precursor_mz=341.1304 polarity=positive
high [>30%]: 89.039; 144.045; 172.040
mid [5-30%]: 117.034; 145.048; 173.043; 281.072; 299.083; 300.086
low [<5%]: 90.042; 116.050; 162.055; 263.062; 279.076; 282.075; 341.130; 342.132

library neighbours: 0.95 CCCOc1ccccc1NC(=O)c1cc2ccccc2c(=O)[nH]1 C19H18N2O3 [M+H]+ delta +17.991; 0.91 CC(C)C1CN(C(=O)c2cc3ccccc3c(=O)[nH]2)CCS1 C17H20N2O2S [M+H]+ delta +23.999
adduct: [M+H]+
formula: C19H17FN2O3
smiles: CC(C)Oc1ccc(F)cc1NC(=O)c1cc2ccccc2c(=O)[nH]1
instrument: Bruker timsTOF Pro 2
collision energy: stepped 20/40/60 eV
ccs: 179.7
